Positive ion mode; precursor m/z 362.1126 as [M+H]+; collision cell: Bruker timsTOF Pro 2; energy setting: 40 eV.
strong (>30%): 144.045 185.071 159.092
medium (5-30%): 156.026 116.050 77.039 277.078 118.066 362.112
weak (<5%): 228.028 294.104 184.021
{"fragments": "294.104 C17H13FN3O+; 185.071 C11H9N2O+; 184.021 C8H4F2NO2+; 159.092 C10H11N2+; 156.026 C7H4F2NO+", "formula": "C18H14F3N3O2", "groups": "amide; benzene ring; pyrazole; aryl fluoride", "name": "N-[2-(difluoromethoxy)-4-fluorophenyl]-3-methyl-1-phenyl-1H-pyrazole-4-carboxamide", "smiles": "Cc1nn(-c2ccccc2)cc1C(=O)Nc1ccc(F)cc1OC(F)F"}
